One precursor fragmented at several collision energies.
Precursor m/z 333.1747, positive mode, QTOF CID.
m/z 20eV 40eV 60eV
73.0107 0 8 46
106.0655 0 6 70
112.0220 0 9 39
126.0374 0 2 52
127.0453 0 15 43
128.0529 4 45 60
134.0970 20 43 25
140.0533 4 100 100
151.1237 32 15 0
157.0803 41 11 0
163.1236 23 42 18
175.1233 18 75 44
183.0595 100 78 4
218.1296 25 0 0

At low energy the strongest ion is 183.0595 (C8H11N2OS+), but at high energy 140.0533 (C7H10NS+) outgrows it.
Q: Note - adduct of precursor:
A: [M+H]+
Q: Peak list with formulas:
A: 218.1296 C12H16N3O+; 183.0595 C8H11N2OS+; 175.1233 C11H15N2+; 163.1236 C10H15N2+; 157.0803 C7H13N2S+; 151.1237 C9H15N2+; 140.0533 C7H10NS+; 134.0970 C9H12N+
Q: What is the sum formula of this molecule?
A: C17H24N4OS
Q: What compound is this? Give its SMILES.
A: C(NC(=O)NCc1cccc(N(C)C)c1)C(C)c1ncc(C)s1
